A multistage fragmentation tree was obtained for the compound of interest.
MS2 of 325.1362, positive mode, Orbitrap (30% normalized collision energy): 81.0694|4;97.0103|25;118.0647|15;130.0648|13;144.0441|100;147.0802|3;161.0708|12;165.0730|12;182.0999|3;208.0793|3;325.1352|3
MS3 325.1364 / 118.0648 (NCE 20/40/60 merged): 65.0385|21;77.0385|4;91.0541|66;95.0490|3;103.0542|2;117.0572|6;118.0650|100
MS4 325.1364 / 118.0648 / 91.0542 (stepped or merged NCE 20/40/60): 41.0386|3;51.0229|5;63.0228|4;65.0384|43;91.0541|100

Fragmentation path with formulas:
C19H21N2OS+, minus C11H13NOS gives C8H8N+, minus CHN gives C7H7+
Adduct: [M+H]+
Formula: C19H20N2OS
Smiles: O=C(NCC1(c2ccsc2)CCCC1)c1cc2ccccc2[nH]1
